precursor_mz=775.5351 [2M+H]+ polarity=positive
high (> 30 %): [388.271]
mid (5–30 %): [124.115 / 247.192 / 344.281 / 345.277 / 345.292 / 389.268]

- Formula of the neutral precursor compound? C21H33N5O2
- MS2 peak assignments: 388.271 C21H34N5O2+; 344.281 C20H34N5+; 247.192 C14H23N4+
- Inferred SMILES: CN1C2CCC1CC(N1CCN(c3cc(C(C)(C)C)nc(C(=O)O)n3)CC1)C2
- Instrument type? Bruker timsTOF Pro 2
- Which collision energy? stepped 20/40/60 eV
- Collision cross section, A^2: 288.2
